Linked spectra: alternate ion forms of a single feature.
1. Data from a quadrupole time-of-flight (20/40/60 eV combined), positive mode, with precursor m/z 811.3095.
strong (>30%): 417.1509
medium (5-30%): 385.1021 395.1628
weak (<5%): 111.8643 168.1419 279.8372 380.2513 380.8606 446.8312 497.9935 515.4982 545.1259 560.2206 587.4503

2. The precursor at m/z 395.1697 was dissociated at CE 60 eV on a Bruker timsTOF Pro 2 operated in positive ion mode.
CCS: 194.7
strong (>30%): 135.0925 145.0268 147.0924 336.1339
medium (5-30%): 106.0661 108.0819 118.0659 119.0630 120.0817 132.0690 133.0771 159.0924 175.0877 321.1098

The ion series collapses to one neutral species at 394.1601 from 811.3095 as [2M+Na]+, 394.1624 from 395.1697 as [M+H]+.
Q: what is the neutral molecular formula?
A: C19H21F3N4O2
Q: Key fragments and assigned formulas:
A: from the [2M+Na]+ precursor, 417.1509 C19H21F3N4NaO2+
Q: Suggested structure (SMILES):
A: O=C(Cn1cnc2c1CCNC21CCOCC1)NCc1c(F)cc(F)cc1F
Q: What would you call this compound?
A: 2-{1,5,6,7-tetrahydrospiro[imidazo[4,5-c]pyridine-4,4'-oxan]-1-yl}-N-[(2,4,6-trifluorophenyl)methyl]acetamide
